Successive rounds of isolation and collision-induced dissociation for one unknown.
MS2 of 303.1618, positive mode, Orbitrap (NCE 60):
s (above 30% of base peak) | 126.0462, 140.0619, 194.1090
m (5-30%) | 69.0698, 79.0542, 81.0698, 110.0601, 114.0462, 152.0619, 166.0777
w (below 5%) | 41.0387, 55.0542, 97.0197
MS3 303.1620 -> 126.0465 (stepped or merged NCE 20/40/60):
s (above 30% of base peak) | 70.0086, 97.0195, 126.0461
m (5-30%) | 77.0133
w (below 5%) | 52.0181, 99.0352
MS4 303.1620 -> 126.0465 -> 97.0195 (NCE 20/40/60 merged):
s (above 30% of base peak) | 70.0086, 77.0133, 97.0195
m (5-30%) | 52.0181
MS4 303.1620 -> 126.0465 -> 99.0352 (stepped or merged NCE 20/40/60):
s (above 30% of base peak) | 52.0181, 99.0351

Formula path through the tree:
C16H20FN4O+ -(C11H15NO)-> C5H5FN3+ -(CH3N)-> C4H2FN2+
C16H20FN4O+ -(C11H15NO)-> C5H5FN3+ -(CHN)-> C4H4FN2+
adduct: [M+H]+
formula: C16H19FN4O
smiles: Cc1cnccc1OCC1CCN(c2ncncc2F)CC1
